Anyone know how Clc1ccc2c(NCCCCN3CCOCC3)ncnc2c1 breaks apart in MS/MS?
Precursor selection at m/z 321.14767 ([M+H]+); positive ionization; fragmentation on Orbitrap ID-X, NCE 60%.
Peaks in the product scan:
S (30-100%): 142.12239. M (5-30%): 234.07959, 192.03220, 100.07535, 98.09609, 56.04919. W (0-5%): 229.14517, 180.03235, 165.02125, 163.00549, 157.06334, 70.06475, 55.05392.
